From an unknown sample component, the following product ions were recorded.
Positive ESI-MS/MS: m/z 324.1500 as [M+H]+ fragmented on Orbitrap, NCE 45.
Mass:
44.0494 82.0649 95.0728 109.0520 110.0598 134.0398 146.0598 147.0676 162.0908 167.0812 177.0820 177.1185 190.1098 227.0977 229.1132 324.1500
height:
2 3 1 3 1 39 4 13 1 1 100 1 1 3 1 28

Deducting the [M+H]+ adduct from the precursor gives 324.1500 - 1.0073 = 323.1427 Da.
Within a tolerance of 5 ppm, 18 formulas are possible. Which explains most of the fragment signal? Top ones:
C9H16F3N9O -0.8 ppm, 74%
C19H18FN3O -2.1 ppm, 99%
C12H15F2N9 +2.7 ppm, 86%
Under C19H18FN3O, m/z 147.0676 reads as C9H9NO+; under C12H15F2N9 it has no valid formula.
Taking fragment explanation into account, C19H18FN3O ranks highest (-2.1 ppm; RDBE 12).
Product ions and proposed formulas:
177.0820 C10H10FN2+, loss of C9H9NO
147.0676 C9H9NO+, loss of C10H10FN2
146.0598 C9H8NO+, loss of C10H11FN2
134.0398 C8H5FN+, loss of C11H14N2O
Likely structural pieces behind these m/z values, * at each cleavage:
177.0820 *CN(C*)Cc1ccc(C#N)cc1F
147.0676 *C1CC(*)c2cccc(=O)n2C1
146.0598 *C1CC(*)c2cccc(=O)n2C1
134.0398 *Cc1ccc(C#N)cc1F
Taken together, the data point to C(#N)c1ccc(CN2CC3CC(C2)c2cccc(=O)n2C3)c(F)c1 (C19H18FN3O).
